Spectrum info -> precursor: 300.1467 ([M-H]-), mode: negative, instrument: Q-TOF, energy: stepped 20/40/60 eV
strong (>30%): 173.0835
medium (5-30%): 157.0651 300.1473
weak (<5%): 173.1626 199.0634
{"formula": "C15H19N5O2", "fragments": "199.0634 C10H7N4O-; 173.0835 C9H9N4-", "smiles": "O=C(NCc1nc(-c2ccccc2)n[nH]1)NCC1CCCO1"}
